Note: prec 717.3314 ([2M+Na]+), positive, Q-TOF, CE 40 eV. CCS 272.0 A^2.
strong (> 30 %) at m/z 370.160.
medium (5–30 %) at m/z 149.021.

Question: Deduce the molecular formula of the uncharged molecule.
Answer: C17H24F3NO3
Question: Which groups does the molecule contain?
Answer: carboxylic acid; amide; pyrrolidine; trifluoromethyl
Question: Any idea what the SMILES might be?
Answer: O=C(CC1(C(=O)O)CC1)N1CC(C2CCCCC2)CC1C(F)(F)F
